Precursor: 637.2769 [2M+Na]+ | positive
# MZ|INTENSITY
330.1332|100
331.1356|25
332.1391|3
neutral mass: 307.1433
formula: C17H17N5O
instrument: Bruker timsTOF Pro 2
collision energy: stepped 20/40/60 eV
ccs: 255.4
